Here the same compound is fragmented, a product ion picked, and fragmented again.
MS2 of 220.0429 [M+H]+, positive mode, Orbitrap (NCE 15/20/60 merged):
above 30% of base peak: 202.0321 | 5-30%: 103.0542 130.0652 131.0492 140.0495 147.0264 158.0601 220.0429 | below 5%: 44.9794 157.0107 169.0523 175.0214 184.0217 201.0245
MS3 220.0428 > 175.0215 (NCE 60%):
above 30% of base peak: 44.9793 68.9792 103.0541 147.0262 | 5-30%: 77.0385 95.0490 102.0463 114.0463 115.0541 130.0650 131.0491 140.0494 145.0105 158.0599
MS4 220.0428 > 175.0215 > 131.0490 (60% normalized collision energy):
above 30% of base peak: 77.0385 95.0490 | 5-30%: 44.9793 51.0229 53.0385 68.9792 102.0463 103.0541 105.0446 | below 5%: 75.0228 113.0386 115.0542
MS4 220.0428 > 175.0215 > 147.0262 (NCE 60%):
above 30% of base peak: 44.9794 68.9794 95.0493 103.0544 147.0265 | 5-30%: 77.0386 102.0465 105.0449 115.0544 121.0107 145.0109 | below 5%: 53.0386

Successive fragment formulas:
C11H10NO2S+ -(CH3NO)-> C10H7OS+ -(CS)-> C9H7O+
C11H10NO2S+ -(CH3NO)-> C10H7OS+ -(CO)-> C9H7S+
{"formula": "C11H9NO2S", "name": "5-benzyl-1,3-thiazole-4-carboxylic acid", "smiles": "O=C(O)c1ncsc1Cc1ccccc1"}
